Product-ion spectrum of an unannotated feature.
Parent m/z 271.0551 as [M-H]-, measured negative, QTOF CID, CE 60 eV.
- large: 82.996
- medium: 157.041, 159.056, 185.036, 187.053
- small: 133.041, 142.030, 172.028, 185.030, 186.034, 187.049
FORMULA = C14H12N2O2S
GROUPS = amide, lactam, benzene ring, thiophene
SMILES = O=C1CCc2cc(NC(=O)c3cccs3)ccc2N1
